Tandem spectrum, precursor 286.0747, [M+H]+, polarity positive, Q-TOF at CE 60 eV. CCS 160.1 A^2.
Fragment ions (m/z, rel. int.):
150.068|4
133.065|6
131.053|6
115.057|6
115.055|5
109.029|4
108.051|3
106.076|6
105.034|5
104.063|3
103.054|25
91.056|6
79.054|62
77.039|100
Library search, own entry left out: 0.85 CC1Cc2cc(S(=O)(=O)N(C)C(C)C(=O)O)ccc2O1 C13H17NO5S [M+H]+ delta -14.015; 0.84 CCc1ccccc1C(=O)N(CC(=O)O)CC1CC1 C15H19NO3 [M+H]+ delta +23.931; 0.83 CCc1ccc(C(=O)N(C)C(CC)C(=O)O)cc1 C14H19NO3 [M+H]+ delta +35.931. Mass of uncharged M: 285.0671. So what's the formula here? C12H15NO5S. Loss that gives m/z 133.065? C3H7NO4S. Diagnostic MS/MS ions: 91.056 = benzyl/tropylium, 77.039 = phenyl. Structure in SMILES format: CC1Cc2cc(S(=O)(=O)N(C)CC(=O)O)ccc2O1.
